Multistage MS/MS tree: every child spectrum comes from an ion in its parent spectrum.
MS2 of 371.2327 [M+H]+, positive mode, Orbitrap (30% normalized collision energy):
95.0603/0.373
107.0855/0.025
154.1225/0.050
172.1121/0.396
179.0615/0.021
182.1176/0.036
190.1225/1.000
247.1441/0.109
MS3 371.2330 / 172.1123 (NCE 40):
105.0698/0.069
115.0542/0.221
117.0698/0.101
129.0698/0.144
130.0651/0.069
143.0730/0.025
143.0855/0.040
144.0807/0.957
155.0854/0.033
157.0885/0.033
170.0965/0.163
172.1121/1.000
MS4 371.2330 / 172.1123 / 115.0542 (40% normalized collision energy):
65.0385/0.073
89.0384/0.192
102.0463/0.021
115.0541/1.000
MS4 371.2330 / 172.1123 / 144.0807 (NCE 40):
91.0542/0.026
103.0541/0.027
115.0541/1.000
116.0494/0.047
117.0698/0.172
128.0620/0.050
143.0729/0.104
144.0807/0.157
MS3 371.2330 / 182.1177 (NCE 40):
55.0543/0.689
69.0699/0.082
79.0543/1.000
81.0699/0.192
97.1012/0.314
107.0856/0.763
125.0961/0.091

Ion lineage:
C22H31N2O3+, minus C10H17NO3 gives C12H14N+, minus C3H7N gives C9H7+
C22H31N2O3+, minus C10H17NO3 gives C12H14N+, minus C2H4 gives C10H10N+
C22H31N2O3+, minus C12H15NO gives C10H16NO2+
{"formula": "C22H30N2O3", "smiles": "O=C(CCC1CCCC1)NCC(=O)N1CCCC2(C1)OCc1ccccc12"}
